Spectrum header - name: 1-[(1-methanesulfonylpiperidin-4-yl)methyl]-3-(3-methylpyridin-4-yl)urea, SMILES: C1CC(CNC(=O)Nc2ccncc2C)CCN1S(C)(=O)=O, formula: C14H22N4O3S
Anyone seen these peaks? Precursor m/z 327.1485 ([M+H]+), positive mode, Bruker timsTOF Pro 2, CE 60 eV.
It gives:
109.0766 999
135.0558 389
108.0686 75
92.0501 65
93.0468 54
107.0610 30
80.0505 29
82.0658 25
CCS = 172.9
